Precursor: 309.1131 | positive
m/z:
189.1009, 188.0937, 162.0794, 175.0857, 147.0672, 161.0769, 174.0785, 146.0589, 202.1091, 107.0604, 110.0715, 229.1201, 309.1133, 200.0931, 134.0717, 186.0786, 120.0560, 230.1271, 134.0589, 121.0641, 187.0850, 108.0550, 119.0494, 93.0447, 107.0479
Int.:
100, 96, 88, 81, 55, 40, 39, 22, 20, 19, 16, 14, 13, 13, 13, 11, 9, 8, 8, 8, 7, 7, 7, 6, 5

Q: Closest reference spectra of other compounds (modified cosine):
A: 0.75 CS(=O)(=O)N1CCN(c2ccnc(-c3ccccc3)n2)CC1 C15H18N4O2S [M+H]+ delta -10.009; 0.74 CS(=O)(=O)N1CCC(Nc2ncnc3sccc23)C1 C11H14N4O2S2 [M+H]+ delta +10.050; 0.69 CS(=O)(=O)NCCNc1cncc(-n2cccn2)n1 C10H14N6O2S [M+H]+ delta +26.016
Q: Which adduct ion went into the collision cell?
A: [M+H]+
Q: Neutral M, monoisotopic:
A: 308.1055
Q: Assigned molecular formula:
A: C12H16N6O2S
Q: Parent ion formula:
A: C12H17N6O2S+
Q: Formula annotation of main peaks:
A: 229.1201 C11H13N6+; 202.1091 C10H12N5+; 188.0937 C9H10N5+; 174.0785 C8H8N5+; 147.0672 C7H7N4+
Q: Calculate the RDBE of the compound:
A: 8
Q: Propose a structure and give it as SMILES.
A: CS(=O)(=O)N1CCN(c2cncc(-n3cccn3)n2)CC1
Q: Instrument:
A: Bruker timsTOF Pro 2
Q: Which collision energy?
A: 40 eV
Q: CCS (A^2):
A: 164.8
